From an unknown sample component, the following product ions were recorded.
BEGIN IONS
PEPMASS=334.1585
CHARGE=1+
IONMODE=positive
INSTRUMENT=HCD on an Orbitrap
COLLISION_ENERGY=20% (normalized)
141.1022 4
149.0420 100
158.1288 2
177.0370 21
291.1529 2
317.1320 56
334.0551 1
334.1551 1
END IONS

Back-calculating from [M+H]+, 334.1585 - 1.0073 yields a neutral mass of 333.1512 Da.
Searched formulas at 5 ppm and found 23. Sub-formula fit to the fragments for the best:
C8H25FN7O2PS 0.0 ppm, 100%
C17H23N3O2S +0.4 ppm, 100%
C10H23N9S2 -1.7 ppm, 84%
C12H24ClN7S +2.9 ppm, 65%
Tie-break: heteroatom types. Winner C17H23N3O2S (+0.4 ppm, RDBE 8); runner-up C8H25FN7O2PS needs more element kinds.
Here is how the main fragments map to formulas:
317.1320 C17H21N2O2S+, loss of ammonia (H3N)
177.0370 C10H9OS+, loss of C7H15N3O
149.0420 C9H9S+, loss of C8H15N3O2
141.1022 C7H13N2O+, loss of C10H11NOS
Cleavage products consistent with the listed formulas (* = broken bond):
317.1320 *C(=O)NCC1CCCN(C(=O)C2CCSc3ccccc32)C1
177.0370 *C(=O)C1CCSc2ccccc21
149.0420 *C1CCSc2ccccc21
Solution: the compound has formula C17H23N3O2S and SMILES NC(=O)NCC1CCCN(C(=O)C2CCSc3ccccc32)C1.
